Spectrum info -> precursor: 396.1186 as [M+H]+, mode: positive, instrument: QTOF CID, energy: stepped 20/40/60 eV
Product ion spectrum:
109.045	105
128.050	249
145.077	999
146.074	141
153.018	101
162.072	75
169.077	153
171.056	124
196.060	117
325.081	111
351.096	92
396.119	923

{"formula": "C21H18FN3O2S", "smiles": "O=C(Nc1ccc2ccccc2n1)C1CSC(Cc2ccccc2F)C(=O)N1", "name": "6-[(2-fluorophenyl)methyl]-5-oxo-N-(quinolin-2-yl)thiomorpholine-3-carboxamide"}
